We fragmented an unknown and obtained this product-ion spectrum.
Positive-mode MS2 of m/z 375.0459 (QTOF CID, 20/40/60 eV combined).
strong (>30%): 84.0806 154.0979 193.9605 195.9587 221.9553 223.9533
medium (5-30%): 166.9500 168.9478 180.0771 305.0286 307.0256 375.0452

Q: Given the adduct [M+H]+, what is the neutral mass? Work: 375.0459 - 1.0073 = 374.0386 Da.
Allowing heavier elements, C16H15BrN4O2 fits at +2.1 ppm (RDBE 11).
Key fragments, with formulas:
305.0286 C14H14BrN2O+, loss of C2H2N2O
221.9553 C9H5BrNO+, loss of C7H11N3O
193.9605 C8H5BrN+, loss of C8H11N3O2
180.0771 C8H10N3O2+, loss of C8H6BrN
154.0979 C7H12N3O+, loss of C9H4BrNO
84.0806 C5H10N+, loss of C11H6BrN3O2; tetrahydropyridinium (piperidine type)
Observed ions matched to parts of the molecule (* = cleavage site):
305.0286 *C1CCCCN1C(=O)c1[nH]c2ccccc2c1Br
221.9553 *C(=O)c1[nH]c2ccccc2c1Br
193.9605 *c1[nH]c2ccccc2c1Br
180.0771 *C(=O)N1CCCCC1c1ncon1
Final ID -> O=C(c1[nH]c2ccccc2c1Br)N1CCCCC1c1ncon1 | C16H15BrN4O2
